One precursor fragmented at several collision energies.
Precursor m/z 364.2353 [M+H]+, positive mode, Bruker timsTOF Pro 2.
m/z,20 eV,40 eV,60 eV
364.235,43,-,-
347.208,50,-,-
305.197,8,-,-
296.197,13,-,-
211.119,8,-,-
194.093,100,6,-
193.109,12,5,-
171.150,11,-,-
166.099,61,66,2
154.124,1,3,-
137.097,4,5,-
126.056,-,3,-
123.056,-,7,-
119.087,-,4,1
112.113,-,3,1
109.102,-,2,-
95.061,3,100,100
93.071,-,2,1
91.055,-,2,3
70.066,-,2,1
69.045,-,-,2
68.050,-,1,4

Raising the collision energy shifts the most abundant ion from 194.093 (C9H12N3O2+) to 95.061 (C5H7N2+).
Top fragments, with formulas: 347.208 C18H27N4O3+, 296.197 C15H26N3O3+, 194.093 C9H12N3O2+, 193.109 C9H13N4O+, 171.150 C9H19N2O+, 166.099 C8H12N3O+, 95.061 C5H7N2+. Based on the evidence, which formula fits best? C18H29N5O3. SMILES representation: CC(C(=O)N(C)CC(=O)NC(CC(N)=O)C1CCCCC1)n1cccn1.
